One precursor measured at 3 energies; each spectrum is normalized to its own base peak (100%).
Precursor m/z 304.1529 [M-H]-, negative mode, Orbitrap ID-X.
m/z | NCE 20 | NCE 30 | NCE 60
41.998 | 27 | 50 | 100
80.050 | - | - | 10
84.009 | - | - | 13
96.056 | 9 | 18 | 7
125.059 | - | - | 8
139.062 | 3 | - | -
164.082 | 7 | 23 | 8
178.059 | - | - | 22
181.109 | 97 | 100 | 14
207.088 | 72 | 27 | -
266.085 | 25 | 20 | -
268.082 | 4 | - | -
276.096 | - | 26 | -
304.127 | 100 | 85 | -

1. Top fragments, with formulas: 207.088 C9H11N4O2-; 181.109 C8H13N4O-; 164.082 C8H10N3O-; 96.056 C4H6N3-; 80.050 C5H6N-; 41.998 CNO-
2. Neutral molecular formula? C13H19N7O2
3. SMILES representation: COCc1nc2n(n1)CC(NC(=O)Nc1cnn(C)c1)CC2
